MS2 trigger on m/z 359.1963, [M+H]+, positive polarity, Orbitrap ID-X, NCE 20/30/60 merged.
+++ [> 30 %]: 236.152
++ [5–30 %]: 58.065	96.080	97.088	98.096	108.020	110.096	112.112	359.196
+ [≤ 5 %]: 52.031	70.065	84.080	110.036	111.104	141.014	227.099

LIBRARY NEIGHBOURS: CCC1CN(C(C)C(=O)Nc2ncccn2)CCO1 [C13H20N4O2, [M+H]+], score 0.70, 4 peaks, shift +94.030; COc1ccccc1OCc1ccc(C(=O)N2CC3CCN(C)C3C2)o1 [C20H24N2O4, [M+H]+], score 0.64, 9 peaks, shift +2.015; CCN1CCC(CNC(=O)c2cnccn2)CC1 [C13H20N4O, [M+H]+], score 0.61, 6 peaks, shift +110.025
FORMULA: C20H26N2O4
PRECURSOR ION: C20H27N2O4+
FRAGMENTS: 236.152 C13H20N2O2+, 112.112 C7H14N+, 110.096 C7H12N+, 98.096 C6H12N+, 58.065 C3H8N+
DIAGNOSTIC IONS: 84.080 = tetrahydropyridinium (piperidine type)
SMILES: COc1ccccc1OCc1ccc(C(=O)NCC2CCCN(C)C2)o1
